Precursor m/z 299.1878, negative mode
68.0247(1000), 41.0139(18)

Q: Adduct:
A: [M-H]-
Q: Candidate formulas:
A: C17H24N4O (+0.2 ppm), C17H32S2 (+1.8 ppm), C14H25FN4O2 (-3.6 ppm), C16H28O5 (+4.7 ppm); 6 CHNOPSFCl formulas within 5 ppm
Q: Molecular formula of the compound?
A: C17H24N4O
Q: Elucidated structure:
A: CCCc1ccc(C(=O)NC(Cn2ccnn2)C(C)C)cc1
Q: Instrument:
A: Orbitrap ID-X
Q: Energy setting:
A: 60% (normalized)
